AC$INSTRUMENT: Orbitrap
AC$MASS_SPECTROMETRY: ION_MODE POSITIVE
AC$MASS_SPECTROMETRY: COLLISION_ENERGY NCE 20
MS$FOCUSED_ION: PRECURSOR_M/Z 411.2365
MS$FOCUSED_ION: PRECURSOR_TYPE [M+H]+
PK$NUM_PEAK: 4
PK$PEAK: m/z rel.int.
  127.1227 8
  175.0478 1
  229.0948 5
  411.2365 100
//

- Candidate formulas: C21H29F3N4O (-0.3 ppm), C21H37F3S2 (+0.8 ppm), C22H34O7 (-3.0 ppm), C20H34ClF3N2O (-4.8 ppm); 33 CHNOPSFCl formulas within 5 ppm
- What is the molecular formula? C21H29F3N4O
- Fragment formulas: 229.0948 C11H12F3N2+, 127.1227 C7H15N2+
- Predicted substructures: tertiary amine, pyridine, piperidine, piperazine, trifluoromethyl, alkyne
- Elucidated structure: C(C#CCN1CCN(CC)CC1)OC1CCN(c2cc(C(F)(F)F)ccn2)CC1
